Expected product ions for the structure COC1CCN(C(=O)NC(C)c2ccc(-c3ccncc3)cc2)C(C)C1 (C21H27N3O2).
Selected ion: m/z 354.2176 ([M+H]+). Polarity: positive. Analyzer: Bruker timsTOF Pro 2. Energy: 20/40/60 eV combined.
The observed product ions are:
ABUNDANT, over 30%: 225.1034 [C14H13N2O+]; 354.2184 [C21H28N3O2+]
LESS ABUNDANT, 5 to 30%: 155.0735 [C11H9N+]; 181.0766 [C12H9N2+]; 182.0941; 183.1023
LOW ABUNDANCE, up to 5%: 210.0793 [C13H10N2O+]
CCS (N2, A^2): 203.3
